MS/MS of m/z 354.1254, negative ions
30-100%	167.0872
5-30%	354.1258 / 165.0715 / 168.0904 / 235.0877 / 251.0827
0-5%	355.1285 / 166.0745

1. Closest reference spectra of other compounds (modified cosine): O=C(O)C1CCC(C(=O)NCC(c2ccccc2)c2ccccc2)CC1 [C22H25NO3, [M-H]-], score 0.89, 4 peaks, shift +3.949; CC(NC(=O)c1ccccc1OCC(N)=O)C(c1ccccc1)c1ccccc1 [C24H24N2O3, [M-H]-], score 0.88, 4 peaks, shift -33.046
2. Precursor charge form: [M-H]-
3. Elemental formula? C22H17N3O2
4. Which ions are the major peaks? 167.0872 C13H11-, 165.0715 C13H9-
5. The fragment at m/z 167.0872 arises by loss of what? C9H5N3O2
6. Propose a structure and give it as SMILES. c1(C(C(=O)Nc2nonc2-c2ccccc2)c2ccccc2)ccccc1
7. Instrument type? Bruker timsTOF Pro 2
8. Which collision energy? stepped 20/40/60 eV
9. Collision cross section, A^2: 185.4
